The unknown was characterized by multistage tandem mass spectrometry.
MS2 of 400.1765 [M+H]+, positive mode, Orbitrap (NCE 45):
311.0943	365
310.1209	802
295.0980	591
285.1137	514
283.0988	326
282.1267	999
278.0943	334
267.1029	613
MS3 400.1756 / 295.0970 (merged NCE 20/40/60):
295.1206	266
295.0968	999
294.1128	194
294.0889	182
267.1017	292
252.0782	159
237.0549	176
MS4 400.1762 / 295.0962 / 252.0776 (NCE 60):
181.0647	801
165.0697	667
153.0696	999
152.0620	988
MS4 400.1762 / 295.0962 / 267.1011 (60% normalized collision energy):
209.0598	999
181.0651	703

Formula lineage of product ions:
C22H26NO6+, minus C4H11NO2 gives C18H15O4+, minus C2H3O gives C16H12O3+
C22H26NO6+, minus C4H11NO2 gives C18H15O4+, minus CO gives C17H15O3+
Formula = C22H25NO6
Class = Tropones
Smiles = COc1cc2c(c(OC)c1OC)-c1ccc(OC)c(=O)cc1C(NC(C)=O)CC2
Name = colchicine
Main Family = Colchicaceae
